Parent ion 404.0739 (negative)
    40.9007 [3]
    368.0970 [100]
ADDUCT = [M+Cl]-
FORMULA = C17H20FNO5S
PRECURSOR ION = C17H20ClFNO5S-
FRAGMENTS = 368.0970 C17H19FNO5S-
NEUTRAL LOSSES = ClH (hydrogen chloride) to 368.0970
SMILES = Fc1cc(S(=O)(=O)NCC(O)(c2ccco2)C2CC2)ccc1OCC
INSTRUMENT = Orbitrap ID-X
COLLISION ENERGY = 15% (normalized)
